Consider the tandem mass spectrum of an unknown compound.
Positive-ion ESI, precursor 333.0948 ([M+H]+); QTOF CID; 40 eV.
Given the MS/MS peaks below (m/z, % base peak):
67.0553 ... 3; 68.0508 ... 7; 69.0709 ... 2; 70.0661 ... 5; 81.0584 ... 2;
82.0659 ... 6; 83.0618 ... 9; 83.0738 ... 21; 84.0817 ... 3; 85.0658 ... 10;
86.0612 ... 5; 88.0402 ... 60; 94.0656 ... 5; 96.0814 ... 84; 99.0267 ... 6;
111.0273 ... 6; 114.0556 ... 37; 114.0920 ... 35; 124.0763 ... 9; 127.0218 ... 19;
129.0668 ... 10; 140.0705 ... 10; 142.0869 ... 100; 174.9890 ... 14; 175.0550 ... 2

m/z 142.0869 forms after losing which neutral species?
C6H9NO2S2
Empirical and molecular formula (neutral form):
C13H20N2O4S2
DBE:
5
Does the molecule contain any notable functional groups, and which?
carboxylic acid, tertiary amine, sulfonamide, piperidine, thiophene
Translate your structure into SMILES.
Cc1cc(S(=O)(=O)NC2CCN(CC(=O)O)CC2)sc1C
What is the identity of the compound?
2-[4-(4,5-dimethylthiophene-2-sulfonamido)piperidin-1-yl]acetic acid
